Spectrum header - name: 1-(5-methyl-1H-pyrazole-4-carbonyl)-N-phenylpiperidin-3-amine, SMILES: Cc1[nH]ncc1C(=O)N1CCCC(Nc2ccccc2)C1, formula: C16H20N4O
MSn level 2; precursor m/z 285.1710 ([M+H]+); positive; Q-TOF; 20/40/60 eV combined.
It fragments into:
strong (>30%): 192.1139 [C10H14N3O+] 109.0403 [C5H5N2O+] 84.0816 [C5H10N+]
medium (5-30%): 285.1716 [C16H21N4O+] 177.1394 [C11H17N2+]
weak (<5%): 203.1186 [C12H15N2O+] 82.0296 [C4H4NO+]
Ion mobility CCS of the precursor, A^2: 168.2
